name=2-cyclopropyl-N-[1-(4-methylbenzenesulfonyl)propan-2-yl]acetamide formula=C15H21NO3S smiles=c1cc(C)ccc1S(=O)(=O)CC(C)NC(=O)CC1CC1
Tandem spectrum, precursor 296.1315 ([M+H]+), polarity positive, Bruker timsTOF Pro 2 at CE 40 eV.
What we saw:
[91.055,1000], [155.017,348], [139.022,119], [214.090,44], [171.048,40], [105.070,37]
[197.063,22], [157.013,20]
